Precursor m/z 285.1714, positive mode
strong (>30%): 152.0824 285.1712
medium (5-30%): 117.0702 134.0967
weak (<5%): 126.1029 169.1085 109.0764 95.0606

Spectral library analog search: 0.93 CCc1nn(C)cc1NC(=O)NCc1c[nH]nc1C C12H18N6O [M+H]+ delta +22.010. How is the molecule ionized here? [M+H]+. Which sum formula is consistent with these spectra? C16H20N4O. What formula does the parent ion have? C16H21N4O+. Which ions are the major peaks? 152.0824 C7H10N3O+, 134.0967 C9H12N+, 117.0702 C9H9+. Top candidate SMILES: CCc1nn(C)cc1NC(=O)NC1Cc2ccccc2C1. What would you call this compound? 1-(2,3-dihydro-1H-inden-2-yl)-3-(3-ethyl-1-methyl-1H-pyrazol-4-yl)urea. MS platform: Bruker timsTOF Pro 2. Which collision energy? 20 eV. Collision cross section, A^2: 174.8.
